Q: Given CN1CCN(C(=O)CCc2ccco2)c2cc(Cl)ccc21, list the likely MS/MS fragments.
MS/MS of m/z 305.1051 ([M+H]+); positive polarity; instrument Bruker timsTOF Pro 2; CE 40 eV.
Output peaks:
81.034 [72] C5H5O+ / 95.050 [3] C6H7O+ / 121.029 [8] C7H5O2+ / 148.100 [4] C9H12N2+ / 153.022 [6] C7H6ClN2+ / 155.038 [3] C7H8ClN2+ / 167.037 [16] C8H8ClN2+ / 168.045 [100] C11H6NO+ / 181.053 [3] C9H10ClN2+ / 182.061 [12] C12H8NO+
183.069 [33] C9H12ClN2+
CCS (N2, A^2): 169.0
